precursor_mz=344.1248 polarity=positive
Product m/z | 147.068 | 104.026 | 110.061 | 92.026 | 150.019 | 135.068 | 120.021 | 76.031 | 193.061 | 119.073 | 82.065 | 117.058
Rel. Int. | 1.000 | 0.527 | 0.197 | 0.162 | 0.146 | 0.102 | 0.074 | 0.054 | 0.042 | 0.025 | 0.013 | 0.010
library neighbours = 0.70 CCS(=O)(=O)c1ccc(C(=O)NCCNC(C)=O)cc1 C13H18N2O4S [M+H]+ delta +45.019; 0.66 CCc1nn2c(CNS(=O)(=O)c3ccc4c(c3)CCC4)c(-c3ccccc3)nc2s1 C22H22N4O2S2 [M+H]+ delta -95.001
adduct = [M+H]+
formula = C17H17N3O5
fragments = 150.019 C7H4NO3+; 147.068 C9H9NO+; 110.061 C6H8NO+
rdbe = 11
groups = amide; nitro; benzene ring
smiles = CC(=O)Nc1cccc(OCCNC(=O)c2ccc([N+](=O)[O-])cc2)c1
instrument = Bruker timsTOF Pro 2
collision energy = 60 eV
ccs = 174.1
